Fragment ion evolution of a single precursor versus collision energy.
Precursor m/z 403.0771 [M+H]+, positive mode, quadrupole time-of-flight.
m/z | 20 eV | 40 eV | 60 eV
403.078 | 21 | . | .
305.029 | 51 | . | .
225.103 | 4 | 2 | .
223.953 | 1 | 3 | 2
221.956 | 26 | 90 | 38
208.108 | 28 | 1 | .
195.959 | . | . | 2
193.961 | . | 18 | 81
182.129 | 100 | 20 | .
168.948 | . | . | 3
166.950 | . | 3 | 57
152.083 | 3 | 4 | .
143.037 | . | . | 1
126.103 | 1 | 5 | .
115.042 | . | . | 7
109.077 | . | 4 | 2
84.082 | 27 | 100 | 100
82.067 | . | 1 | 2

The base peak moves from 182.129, C9H16N3O+, at the lowest energy to 84.082, C5H10N+, at the highest.
Interpreted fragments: 305.029 C14H14BrN2O+, 221.956 C9H5BrNO+, 208.108 C10H14N3O2+, 193.961 C8H5BrN+, 182.129 C9H16N3O+, 84.082 C5H10N+
Which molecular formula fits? C18H19BrN4O2
Top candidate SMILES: c1(C(=O)N2CCCCC2c2noc(CC)n2)[nH]c2ccccc2c1Br
What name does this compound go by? 3-bromo-2-[2-(5-ethyl-1,2,4-oxadiazol-3-yl)piperidine-1-carbonyl]-1H-indole
